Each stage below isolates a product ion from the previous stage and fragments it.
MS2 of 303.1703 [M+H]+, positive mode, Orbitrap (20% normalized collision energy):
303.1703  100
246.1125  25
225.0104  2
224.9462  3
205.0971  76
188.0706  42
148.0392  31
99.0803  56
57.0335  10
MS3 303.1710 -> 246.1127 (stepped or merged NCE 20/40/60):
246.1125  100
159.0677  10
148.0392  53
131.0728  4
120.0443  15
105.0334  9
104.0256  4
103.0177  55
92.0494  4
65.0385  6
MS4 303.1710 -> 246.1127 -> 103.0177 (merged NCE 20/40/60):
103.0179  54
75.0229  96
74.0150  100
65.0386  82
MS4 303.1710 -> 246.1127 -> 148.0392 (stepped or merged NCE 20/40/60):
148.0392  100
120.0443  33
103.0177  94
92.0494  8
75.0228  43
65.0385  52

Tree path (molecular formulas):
C17H23N2O3+ -(C3H7N)-> C14H16NO3+ -(C7H13NO2)-> C7H3O+
C17H23N2O3+ -(C3H7N)-> C14H16NO3+ -(C6H10O)-> C8H6NO2+
Composition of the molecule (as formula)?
C17H22N2O3
Annotated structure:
CC1(NC(=O)c2ccc(C(=O)NC3CC3)cc2)CCCOC1
Name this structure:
N1-cyclopropyl-N4-(3-methyloxan-3-yl)benzene-1,4-dicarboxamide
